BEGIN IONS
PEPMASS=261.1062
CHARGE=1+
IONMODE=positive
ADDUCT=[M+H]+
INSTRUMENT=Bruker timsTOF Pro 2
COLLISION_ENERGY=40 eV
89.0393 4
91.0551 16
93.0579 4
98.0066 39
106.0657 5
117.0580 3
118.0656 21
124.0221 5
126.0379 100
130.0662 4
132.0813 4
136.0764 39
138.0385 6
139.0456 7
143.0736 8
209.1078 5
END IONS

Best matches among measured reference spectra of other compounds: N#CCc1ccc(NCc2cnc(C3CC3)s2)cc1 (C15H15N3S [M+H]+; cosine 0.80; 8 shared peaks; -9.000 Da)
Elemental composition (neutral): C14H16N2OS
Note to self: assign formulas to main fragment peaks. 136.0764 C8H10NO+, 126.0379 C6H8NS+, 118.0656 C8H8N+, 98.0066 C4H4NS+, 91.0551 C7H7+
Compound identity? (3-{[(2-cyclopropyl-1,3-thiazol-5-yl)methyl]amino}phenyl)methanol
Propose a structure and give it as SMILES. OCc1cccc(NCc2cnc(C3CC3)s2)c1
